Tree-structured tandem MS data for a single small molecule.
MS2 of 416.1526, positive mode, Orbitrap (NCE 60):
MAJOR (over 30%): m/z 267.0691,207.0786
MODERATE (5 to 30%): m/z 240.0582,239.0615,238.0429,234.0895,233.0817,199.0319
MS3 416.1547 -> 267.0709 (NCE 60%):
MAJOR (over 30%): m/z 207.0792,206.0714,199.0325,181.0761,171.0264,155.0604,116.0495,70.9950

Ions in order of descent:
C23H22N5OS+ -(C9H11NO)-> C14H11N4S+
Which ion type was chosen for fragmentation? [M+H]+
Suggest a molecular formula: C23H21N5OS
Structure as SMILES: Cc1ccc(NC(=O)CSc2ccc(-c3ccc(-n4cccn4)cc3)nn2)c(C)c1
